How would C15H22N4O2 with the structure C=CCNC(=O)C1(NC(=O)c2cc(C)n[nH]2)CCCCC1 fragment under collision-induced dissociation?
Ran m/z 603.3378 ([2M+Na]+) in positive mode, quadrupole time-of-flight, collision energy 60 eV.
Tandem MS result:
M/Z:
68.048; 100.075; 117.103; 119.086; 228.112; 313.164
Height:
3; 2; 11; 2; 31; 100
label:
-; -; -; -; -; C15H22N4NaO2+
Collision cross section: 250.1
